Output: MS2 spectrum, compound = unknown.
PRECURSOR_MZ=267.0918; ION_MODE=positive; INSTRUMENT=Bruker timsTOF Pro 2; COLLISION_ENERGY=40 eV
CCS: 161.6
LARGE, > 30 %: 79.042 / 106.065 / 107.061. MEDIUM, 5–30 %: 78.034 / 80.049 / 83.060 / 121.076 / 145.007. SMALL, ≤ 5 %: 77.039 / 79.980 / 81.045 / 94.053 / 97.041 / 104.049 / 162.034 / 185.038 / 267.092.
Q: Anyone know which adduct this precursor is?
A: [M+H]+
Q: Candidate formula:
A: C11H14N4O2S
Q: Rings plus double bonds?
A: 7
Q: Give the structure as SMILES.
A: CC(NS(=O)(=O)c1cnn(C)c1)c1cccnc1
